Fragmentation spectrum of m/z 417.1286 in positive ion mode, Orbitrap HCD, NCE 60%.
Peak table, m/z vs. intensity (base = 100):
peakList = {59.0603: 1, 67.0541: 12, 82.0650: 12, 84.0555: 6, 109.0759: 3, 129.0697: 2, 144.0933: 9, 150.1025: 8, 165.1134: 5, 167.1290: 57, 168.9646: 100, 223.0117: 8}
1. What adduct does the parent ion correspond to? [M+H]+
2. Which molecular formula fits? C20H25BrN4O
3. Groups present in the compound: amide, benzene ring, piperidine, aryl bromide
4. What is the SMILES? Cn1cnnc1C1CCN(C(=O)C2(c3cccc(Br)c3)CCCC2)CC1
